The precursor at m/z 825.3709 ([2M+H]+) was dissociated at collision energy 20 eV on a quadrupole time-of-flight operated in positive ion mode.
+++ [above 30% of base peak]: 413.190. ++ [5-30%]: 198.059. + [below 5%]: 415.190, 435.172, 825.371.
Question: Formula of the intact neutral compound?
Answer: C23H28N2O3S
Question: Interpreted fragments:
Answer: 198.059 C9H12NO2S+
Question: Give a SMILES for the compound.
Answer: O=C(NCC1CS(=O)(=O)c2ccccc21)NC1CCCC(c2ccccc2)CC1
